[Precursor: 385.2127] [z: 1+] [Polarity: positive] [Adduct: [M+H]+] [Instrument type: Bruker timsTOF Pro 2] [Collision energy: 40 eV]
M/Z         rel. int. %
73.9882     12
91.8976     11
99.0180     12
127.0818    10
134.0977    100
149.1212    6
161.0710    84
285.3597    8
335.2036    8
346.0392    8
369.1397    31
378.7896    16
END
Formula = C22H28N2O4
Fragments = 149.1212 C10H15N+, 134.0977 C9H12N+
Smiles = C(C)(=O)N(CCc1ccccc1)CC(=O)N1CCOCC1c1ccc(CC)o1
